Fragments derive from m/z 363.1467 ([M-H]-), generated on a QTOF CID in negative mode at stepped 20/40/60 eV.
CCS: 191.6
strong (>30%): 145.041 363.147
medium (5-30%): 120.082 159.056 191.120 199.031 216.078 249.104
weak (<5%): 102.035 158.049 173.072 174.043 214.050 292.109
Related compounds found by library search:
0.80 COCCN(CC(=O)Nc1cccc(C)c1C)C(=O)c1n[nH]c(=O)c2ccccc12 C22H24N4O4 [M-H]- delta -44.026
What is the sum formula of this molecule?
C20H20N4O3
Structural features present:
amide, benzene ring
Annotated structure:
Cc1ccc(C)c(NC(=O)CN(C)C(=O)c2n[nH]c(=O)c3ccccc23)c1
Library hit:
N-(2,5-dimethylphenyl)-2-[N-methyl-1-(4-oxo-3,4-dihydrophthalazin-1-yl)formamido]acetamide
